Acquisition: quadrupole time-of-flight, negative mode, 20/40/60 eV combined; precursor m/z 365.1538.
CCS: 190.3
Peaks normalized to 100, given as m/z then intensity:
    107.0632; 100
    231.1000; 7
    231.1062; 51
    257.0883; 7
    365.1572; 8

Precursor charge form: [M-H]-. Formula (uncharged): C19H19FN6O. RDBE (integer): 13. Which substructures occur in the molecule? urea; benzene ring; pyridine; aryl fluoride. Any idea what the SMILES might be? Cc1ccncc1NC(=O)NC1CCc2nnc(-c3ccc(F)cc3)n2C1. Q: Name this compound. 3-[3-(4-fluorophenyl)-5H,6H,7H,8H-[1,2,4]triazolo[4,3-a]pyridin-6-yl]-1-(4-methylpyridin-3-yl)urea.
